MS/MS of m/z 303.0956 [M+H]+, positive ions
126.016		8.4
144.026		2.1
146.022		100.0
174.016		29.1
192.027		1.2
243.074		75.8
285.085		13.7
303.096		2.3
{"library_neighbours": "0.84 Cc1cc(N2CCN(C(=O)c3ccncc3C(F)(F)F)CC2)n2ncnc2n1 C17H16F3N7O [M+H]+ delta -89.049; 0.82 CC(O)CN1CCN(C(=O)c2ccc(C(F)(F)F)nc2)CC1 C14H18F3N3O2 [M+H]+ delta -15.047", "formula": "C13H13F3N2O3", "smiles": "O=C(O)CC1CCCN1C(=O)c1ncccc1C(F)(F)F", "instrument": "Bruker timsTOF Pro 2", "collision_energy": "stepped 20/40/60 eV"}
